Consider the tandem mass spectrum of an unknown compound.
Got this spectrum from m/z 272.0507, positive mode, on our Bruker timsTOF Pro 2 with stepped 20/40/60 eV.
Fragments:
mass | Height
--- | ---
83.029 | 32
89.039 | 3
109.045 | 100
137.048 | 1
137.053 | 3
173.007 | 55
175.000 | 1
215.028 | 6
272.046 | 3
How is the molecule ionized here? [M+H]+. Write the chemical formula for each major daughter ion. 173.007 C7H6FO2S+; 109.045 C7H6F+. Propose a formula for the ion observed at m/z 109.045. C7H6F+. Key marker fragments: 109.045 = fluorobenzyl. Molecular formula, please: C10H10FN3O3S. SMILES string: c1(F)cccc(S(=O)(=O)Nc2nonc2C)c1C.
